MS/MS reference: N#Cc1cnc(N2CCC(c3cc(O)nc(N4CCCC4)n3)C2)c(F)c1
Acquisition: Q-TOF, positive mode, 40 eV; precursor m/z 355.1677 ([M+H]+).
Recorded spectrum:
94.0652	3
97.0763	17
110.0601	9
122.0604	19
147.0550	5	C8H7N2O+
150.0473	31	C7H5FN3+
166.0980	6	C8H12N3O+
192.1137	4	C10H14N3O+
206.1295	100	C11H16N3O+
214.0771	8
216.0931	5
218.1300	47	C12H16N3O+
242.0729	16	C13H9FN3O+
259.0990	6	C13H12FN4O+
353.1547	3
355.1694	26	C18H20FN6O+
